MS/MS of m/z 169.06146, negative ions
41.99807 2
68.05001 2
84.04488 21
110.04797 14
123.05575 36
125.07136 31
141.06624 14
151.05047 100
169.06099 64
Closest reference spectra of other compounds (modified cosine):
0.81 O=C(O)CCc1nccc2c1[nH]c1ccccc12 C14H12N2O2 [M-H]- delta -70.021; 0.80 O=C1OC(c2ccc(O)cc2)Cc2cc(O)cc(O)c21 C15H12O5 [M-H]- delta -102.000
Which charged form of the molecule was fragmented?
[M-H]-
Which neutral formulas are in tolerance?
C5H12F2N2S (-1.1 ppm), C7H10N2O3 (-2.4 ppm)
Formula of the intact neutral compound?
C7H10N2O3
PRECURSOR_FORMULA:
C7H9N2O3-
Label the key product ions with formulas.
151.05047 C7H7N2O2-; 141.06624 C6H9N2O2-; 125.07136 C6H9N2O-; 123.05575 C6H7N2O-; 110.04797 C5H6N2O-; 84.04488 C4H6NO-
Structure, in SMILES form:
CC1=NN(C)C(=O)C1CC(=O)O
MS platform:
Orbitrap ID-X
Energy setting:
NCE 20%
